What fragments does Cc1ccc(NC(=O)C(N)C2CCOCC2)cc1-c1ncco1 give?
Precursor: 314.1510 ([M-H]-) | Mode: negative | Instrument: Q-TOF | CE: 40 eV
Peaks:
strong (>30%): 173.0723
medium (5-30%): 131.0616 145.0770 272.1410 314.1521
weak (<5%): 158.0501 228.0781
CCS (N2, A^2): 182.8
